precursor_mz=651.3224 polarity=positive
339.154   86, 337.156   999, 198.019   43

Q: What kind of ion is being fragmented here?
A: [2M+Na]+
Q: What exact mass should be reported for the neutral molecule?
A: 314.1664
Q: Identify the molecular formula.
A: C15H26N2O3S
Q: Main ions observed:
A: 198.019 C6H9NNaO3S+
Q: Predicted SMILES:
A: O=S1(=O)CCC(CNC(=O)N2CCC3(CCCCC3)C2)C1
Q: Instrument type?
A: Bruker timsTOF Pro 2
Q: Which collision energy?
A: 60 eV
Q: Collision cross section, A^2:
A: 256.4
